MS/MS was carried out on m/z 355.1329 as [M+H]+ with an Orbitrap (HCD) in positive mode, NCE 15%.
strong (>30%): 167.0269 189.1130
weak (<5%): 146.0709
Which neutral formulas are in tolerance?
C13H23FN2O6S (-1.3 ppm), C17H18N6OS (-1.9 ppm), C14H24F2N2O2S2 (+2.5 ppm); 44 CHNOPSFCl formulas within 5 ppm
What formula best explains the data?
C17H18N6OS
Which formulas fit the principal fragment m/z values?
189.1130 C10H13N4+; 167.0269 C7H7N2OS+
Loss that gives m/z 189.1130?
C7H6N2OS
Translate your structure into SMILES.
N#Cc1ccc(N2CCN(C(=O)Nc3nc(C4CC4)cs3)CC2)nc1
